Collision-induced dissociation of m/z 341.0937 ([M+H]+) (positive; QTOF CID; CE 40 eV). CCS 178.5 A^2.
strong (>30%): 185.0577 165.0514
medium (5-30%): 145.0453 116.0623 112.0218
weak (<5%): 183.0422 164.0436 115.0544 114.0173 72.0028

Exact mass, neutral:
340.0857
What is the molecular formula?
C16H15F3N2OS
Annotated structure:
Cc1csc(CNC(=O)C2(c3cccc(C(F)(F)F)c3)CC2)n1
